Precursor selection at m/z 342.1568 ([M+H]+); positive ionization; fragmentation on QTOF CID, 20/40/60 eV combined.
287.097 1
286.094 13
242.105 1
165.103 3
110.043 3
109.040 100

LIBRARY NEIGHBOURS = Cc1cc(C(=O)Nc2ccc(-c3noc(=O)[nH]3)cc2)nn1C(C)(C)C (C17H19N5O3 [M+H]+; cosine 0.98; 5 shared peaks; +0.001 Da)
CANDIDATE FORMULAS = C10H25ClN7O2P (-0.2 ppm), C17H19N5O3 (+2.2 ppm), C15H24N3O4P (-2.7 ppm), C9H24ClN9OS (-5.2 ppm), C14H29ClNO4P (-8.1 ppm); 43 CHNOPSFCl formulas within 10 ppm
FORMULA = C17H19N5O3
FRAGMENTS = 286.094 C13H12N5O3+, 165.103 C9H13N2O+, 109.040 C5H5N2O+
GROUPS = amide, benzene ring, pyrazole
SMILES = Cc1cc(C(=O)Nc2cccc(-c3noc(=O)[nH]3)c2)nn1C(C)(C)C
